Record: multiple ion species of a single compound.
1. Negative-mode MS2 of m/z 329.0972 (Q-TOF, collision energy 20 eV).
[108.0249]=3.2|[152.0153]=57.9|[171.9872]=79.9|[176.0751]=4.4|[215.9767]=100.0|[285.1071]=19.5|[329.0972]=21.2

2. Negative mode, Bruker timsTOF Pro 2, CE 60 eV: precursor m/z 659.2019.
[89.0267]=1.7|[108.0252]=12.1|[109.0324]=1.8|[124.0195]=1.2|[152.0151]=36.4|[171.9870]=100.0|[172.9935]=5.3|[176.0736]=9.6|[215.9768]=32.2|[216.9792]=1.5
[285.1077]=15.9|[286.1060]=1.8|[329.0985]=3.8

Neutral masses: 330.1045 from 329.0972 as [M-H]-, 330.1046 from 659.2019 as [2M-H]-.
- Formula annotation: C14H19FN2O4S
- Fragment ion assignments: from the [2M-H]- precursor, 285.1077 C13H18FN2O2S-, 215.9768 C7H3FNO4S-, 171.9870 C6H3FNO2S-, 152.0151 C7H3FNO2-, 108.0252 C6H3FN-
- Inferred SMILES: CN(C1CCCCC1)S(=O)(=O)Nc1ccc(F)c(C(=O)O)c1
- Compound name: 5-{[cyclohexyl(methyl)sulfamoyl]amino}-2-fluorobenzoic acid
